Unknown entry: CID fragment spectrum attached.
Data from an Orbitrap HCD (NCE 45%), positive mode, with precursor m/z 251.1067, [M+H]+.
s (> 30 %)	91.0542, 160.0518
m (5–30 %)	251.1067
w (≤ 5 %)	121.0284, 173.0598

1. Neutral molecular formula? C17H14O2
2. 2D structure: c1ccc2c(=O)cc(CCc3ccccc3)oc2c1
3. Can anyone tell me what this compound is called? 2-(2-Phenylethyl)chromone
